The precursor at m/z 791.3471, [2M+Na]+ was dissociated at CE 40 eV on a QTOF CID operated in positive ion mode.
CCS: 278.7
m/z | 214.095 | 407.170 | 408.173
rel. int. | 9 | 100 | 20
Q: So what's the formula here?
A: C20H24N4O4
Q: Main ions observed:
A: 214.095 C10H13N3NaO+
Q: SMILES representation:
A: CCc1[nH]c(C(=O)Nc2cccc(N3CCCNC3=O)c2)c(C)c1C(=O)OC
